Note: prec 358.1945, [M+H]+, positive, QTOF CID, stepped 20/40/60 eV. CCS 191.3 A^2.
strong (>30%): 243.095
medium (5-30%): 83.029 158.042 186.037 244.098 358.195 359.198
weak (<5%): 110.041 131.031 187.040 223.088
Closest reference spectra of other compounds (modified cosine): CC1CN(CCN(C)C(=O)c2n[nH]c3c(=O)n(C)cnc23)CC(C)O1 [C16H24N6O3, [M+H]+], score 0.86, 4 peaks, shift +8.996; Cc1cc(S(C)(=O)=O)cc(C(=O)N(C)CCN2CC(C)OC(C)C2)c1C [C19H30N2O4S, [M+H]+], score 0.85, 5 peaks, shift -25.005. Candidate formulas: C17H25F2N3O3 (+2.3 ppm), C14H29F2N3O3S (-7.1 ppm), C12H28FN5O4S (+7.3 ppm), C12H23F4N7O (-7.8 ppm); 46 CHNOPSFCl formulas within 10 ppm. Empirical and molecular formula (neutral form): C17H25F2N3O3. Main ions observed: 243.095 C11H13F2N2O2+; 186.037 C8H6F2NO2+; 158.042 C7H6F2NO+. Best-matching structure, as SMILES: CC1CN(CCN(C)C(=O)c2ccnc(OCC(F)F)c2)CC(C)O1.
